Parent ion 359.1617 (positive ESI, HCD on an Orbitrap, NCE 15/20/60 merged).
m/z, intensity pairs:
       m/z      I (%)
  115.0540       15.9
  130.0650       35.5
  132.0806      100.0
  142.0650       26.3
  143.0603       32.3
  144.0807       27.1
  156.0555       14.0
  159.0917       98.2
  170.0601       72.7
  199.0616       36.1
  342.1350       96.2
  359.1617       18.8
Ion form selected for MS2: [M+H]+. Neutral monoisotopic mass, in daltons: 358.1542. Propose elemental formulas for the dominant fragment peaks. 342.1350 C20H16N5O+; 199.0616 C10H7N4O+; 170.0601 C11H8NO+; 159.0917 C10H11N2+; 144.0807 C10H10N+; 142.0650 C10H8N+; 132.0806 C9H10N+; 130.0650 C9H8N+. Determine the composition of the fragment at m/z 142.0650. C10H8N+. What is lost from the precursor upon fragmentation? H3N (ammonia) to 342.1350. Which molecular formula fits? C20H18N6O. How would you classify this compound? Indoles and derivatives / Tryptamines and derivatives. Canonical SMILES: NC(Cc1c[nH]c2ccccc12)C(=O)NN=Cc1ccc2nccnc2c1. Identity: Rhosin.
